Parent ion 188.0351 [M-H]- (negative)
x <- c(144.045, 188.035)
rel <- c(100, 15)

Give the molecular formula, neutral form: C10H7NO3. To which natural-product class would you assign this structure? Alkaloids > Anthranilic acid alkaloids > Acridone alkaloids. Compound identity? kynurenic acid. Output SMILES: O=C(O)c1cc(=O)c2ccccc2[nH]1. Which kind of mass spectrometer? Orbitrap ID-X. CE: stepped or merged NCE 15/20/60.
